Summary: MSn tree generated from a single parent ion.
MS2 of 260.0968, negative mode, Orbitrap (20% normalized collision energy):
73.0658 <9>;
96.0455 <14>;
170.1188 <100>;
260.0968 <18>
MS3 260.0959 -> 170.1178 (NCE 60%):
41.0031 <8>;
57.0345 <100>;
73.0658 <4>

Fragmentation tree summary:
C11H18NO4S- -(C2H2O2S)-> C9H16NO2-
{"adduct": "[M-H]-", "formula": "C11H19NO4S", "class": "Organic acids and derivatives > Carboxylic acids and derivatives", "smiles": "CC(C)(C)OC(=O)N1CSC(C)(C)C1C(=O)O", "name": "(R)-3-(tert-Butoxycarbonyl)-5,5-dimethylthiazolidine-4-carboxylic acid"}
